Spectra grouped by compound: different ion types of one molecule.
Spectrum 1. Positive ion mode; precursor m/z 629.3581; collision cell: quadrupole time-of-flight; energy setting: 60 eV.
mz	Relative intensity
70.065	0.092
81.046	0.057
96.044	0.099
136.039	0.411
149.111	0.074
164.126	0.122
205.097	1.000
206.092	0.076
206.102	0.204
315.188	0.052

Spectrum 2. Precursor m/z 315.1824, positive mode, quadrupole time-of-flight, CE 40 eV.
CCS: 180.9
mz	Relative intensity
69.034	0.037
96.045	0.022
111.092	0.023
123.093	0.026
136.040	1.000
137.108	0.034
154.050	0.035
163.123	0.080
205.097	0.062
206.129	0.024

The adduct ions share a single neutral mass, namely 314.1754 from 629.3581 as [2M+H]+; 314.1751 from 315.1824 as [M+H]+.
- What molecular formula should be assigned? C17H22N4O2
- Give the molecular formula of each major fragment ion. from the [M+H]+ precursor, 205.097 C11H13N2O2+; 163.123 C10H15N2+; 137.108 C8H13N2+; 136.040 C7H6NO2+; 69.034 C4H5O+
- Suggested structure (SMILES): Cc1nn(C)c(C)c1C1CCCN1C(=O)c1cc(C2CC2)on1
